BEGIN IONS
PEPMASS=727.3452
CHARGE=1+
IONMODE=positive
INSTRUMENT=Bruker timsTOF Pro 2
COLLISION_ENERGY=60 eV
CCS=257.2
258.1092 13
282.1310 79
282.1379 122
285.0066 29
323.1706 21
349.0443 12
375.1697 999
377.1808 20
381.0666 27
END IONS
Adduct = [2M+Na]+
Formula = C21H24N2O3
Rdbe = 11
Smiles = CC(=O)N1CCC(NC(=O)c2ccc(COc3ccccc3)cc2)CC1
